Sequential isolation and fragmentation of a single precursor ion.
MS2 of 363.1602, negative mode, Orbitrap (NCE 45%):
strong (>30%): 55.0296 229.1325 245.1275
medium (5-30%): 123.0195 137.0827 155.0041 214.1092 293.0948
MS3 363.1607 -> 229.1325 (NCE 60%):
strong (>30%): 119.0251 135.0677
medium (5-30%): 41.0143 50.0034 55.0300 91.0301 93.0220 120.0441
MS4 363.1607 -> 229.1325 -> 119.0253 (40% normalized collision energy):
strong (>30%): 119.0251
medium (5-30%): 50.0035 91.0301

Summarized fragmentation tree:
C16H23N6O2S- -(C4H8NO2S)-> C12H15N5-
- What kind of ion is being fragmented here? [M-H]-
- Which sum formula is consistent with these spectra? C16H24N6O2S
- Compound: N-{[4-methyl-5-(propan-2-yl)-4H-1,2,4-triazol-3-yl]methyl}-5-(pyrrolidine-1-sulfonyl)pyridin-2-amine
- Annotation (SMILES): CC(C)c1nnc(CNc2ccc(S(=O)(=O)N3CCCC3)cn2)n1C
